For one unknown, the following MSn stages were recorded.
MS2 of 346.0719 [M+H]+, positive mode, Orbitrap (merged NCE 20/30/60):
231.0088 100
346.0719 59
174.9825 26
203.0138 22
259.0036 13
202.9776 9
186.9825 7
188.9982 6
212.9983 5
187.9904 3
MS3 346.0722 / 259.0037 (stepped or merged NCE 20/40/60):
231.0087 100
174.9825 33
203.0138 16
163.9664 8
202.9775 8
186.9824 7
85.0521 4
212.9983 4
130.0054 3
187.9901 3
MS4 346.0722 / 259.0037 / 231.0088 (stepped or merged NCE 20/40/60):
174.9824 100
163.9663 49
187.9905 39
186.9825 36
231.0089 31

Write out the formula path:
C14H18Cl2N3O3+, minus C4H9NO gives C10H9Cl2N2O2+, minus CO gives C9H9Cl2N2O+
1. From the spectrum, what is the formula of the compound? C14H17Cl2N3O3
2. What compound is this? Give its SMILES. O1CCN(C(=O)C2CN(c3ncc(Cl)cc3Cl)CCO2)CC1
